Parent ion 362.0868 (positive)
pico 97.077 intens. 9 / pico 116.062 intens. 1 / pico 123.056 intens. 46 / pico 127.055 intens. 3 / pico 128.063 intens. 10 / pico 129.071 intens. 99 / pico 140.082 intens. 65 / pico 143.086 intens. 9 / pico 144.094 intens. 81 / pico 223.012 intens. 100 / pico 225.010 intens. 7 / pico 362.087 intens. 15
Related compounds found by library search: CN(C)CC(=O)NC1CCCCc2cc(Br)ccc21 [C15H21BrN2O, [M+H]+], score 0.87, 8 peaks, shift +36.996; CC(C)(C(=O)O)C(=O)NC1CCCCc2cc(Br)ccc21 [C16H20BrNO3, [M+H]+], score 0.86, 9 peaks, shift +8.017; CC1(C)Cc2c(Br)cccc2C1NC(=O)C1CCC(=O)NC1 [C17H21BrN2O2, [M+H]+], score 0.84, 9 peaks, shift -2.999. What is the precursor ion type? [M+H]+. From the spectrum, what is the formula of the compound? C17H20BrN3O. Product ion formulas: 223.012 C11H12Br+, 144.094 C11H12+, 143.086 C11H11+, 140.082 C6H10N3O+, 129.071 C10H9+, 128.063 C10H8+, 123.056 C6H7N2O+, 97.077 C5H9N2+. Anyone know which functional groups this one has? amide, benzene ring, pyrazole, aryl bromide. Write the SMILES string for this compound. c12ccc(Br)cc1CCCCC2NC(=O)c1cnn(C)c1C. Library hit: N-{2-bromo-6,7,8,9-tetrahydro-5H-benzo[7]annulen-5-yl}-1,5-dimethyl-1H-pyrazole-4-carboxamide. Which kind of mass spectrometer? Bruker timsTOF Pro 2. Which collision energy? 20/40/60 eV combined. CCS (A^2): 179.8.
